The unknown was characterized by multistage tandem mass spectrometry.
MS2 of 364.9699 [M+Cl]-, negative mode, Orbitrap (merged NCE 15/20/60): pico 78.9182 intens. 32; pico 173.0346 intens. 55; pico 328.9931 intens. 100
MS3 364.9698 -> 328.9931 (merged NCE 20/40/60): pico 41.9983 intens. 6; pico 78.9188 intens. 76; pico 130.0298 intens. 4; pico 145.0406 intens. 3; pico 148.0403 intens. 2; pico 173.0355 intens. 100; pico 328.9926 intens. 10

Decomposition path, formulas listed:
C15H11BrClN2O2- -(ClH)-> C15H10BrN2O2-
Identify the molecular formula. C15H11BrN2O2. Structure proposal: O=C1Cc2cc(NC(=O)c3ccc(Br)cc3)ccc2N1. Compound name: 4-bromo-N-(2-oxoindolin-5-yl)benzamide.
